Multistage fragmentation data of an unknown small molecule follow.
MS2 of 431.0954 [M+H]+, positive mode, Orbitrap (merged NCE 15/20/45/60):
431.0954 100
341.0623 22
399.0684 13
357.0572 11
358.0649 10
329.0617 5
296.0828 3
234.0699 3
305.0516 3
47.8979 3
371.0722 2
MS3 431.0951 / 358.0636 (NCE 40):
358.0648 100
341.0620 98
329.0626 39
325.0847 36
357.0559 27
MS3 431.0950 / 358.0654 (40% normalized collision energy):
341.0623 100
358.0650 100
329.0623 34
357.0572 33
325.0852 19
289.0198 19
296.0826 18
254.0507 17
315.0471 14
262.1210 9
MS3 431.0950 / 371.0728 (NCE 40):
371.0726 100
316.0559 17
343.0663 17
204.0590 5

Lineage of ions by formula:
C20H20ClN4O3S+, minus ClH8NO gives C20H12N3O2S+
C20H20ClN4O3S+, minus ClH8NO gives C20H12N3O2S+
C20H20ClN4O3S+, minus C2H4O2 gives C18H16ClN4OS+
Which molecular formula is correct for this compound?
C20H19ClN4O3S
Compound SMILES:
C1(c2ccc(Cl)cc2)=NC(CC(=O)OC)c2nnc(C)n2-c2sc(CO)c(C)c21
